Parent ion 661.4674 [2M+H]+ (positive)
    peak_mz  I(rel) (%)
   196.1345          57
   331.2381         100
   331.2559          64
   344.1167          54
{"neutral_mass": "330.2307", "formula": "C20H30N2O2", "fragments": "331.2381 C20H31N2O2+; 196.1345 C11H18NO2+", "smiles": "n1(C)ccc(C(=O)N2CCC3(CCC(O)CC3)CC2)c1C1CCC1", "instrument": "Bruker timsTOF Pro 2", "collision_energy": "20/40/60 eV combined", "ccs": "264.1"}
